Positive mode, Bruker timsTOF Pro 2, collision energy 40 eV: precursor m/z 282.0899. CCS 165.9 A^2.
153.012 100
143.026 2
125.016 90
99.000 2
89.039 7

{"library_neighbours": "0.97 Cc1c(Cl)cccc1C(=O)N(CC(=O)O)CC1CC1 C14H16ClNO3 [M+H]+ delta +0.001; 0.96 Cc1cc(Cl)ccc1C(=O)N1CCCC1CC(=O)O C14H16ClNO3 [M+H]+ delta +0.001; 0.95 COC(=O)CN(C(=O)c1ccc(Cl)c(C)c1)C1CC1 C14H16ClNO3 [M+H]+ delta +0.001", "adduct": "[M+H]+", "neutral_mass": "281.0819", "candidate_formulas": "C14H16ClNO3 (+2.7 ppm), C12H15N3O3S (-2.8 ppm), C6H14F3N3O6 (-3.0 ppm), C8H16F4NO3P (+7.9 ppm); 35 CHNOPSFCl formulas within 10 ppm", "formula": "C14H16ClNO3", "fragments": "153.012 C8H6ClO+, 125.016 C7H6Cl+, 89.039 C7H5+", "rdbe": "7", "smiles": "Cc1cc(Cl)cc(C(=O)N2CCC(C(=O)O)CC2)c1", "name": "1-(3-chloro-5-methylbenzoyl)piperidine-4-carboxylic acid"}
